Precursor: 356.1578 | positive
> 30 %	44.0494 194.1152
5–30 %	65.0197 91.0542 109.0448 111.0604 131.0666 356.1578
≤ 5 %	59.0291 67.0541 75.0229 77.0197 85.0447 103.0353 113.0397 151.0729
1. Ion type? [M+H]+
2. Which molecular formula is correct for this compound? C17H20F3N3O2
3. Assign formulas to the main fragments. 194.1152 C9H15F3N+, 131.0666 C7H9F2+, 111.0604 C7H8F+, 109.0448 C7H6F+, 91.0542 C7H7+, 67.0541 C5H7+, 65.0197 C2H3F2+, 44.0494 C2H6N+
4. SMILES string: CN(Cc1nnc(-c2ccccc2O)o1)C1CCC(C(F)(F)F)CC1
5. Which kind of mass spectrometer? Orbitrap ID-X, MSn scans merged into one pseudo-MS2
6. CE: stepped or merged NCE 15/20/40/60
